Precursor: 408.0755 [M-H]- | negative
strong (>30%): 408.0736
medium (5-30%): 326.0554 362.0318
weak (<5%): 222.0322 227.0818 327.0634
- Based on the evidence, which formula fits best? C21H16ClN3O4
- Count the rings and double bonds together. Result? 15
- Substructures: ester, aniline nitrogen, benzene ring, pyridine, furan, aryl chloride
- Structure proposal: CCOC(=O)c1c(Nc2ccccc2Cl)oc(C=C2C=Nc3ncccc32)c1O
- Identify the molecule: Cdc7-IN-1
- Instrument: Orbitrap ID-X
- Energy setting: NCE 20
